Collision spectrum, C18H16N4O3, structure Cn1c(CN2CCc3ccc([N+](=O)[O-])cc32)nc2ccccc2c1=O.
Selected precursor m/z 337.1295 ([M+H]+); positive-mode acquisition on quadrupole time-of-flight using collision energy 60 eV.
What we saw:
103.0546   2
119.0731   2
130.0656   21
131.0733   100
177.0664   10
CCS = 179.5
